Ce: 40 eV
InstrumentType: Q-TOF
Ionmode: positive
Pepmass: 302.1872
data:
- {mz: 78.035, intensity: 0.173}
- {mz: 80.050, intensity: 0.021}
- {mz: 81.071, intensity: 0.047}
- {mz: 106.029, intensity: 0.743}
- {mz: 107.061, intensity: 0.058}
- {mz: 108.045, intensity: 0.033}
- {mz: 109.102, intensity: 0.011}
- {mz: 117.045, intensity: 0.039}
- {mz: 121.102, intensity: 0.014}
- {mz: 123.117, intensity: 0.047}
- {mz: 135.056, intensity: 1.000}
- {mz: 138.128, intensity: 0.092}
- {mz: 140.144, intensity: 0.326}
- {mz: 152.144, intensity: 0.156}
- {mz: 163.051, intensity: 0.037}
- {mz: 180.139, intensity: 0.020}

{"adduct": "[M+H]+", "formula": "C17H23N3O2", "smiles": "CC1(C)CN(C(=O)CNC(=O)c2cccnc2)C2CCCC21"}
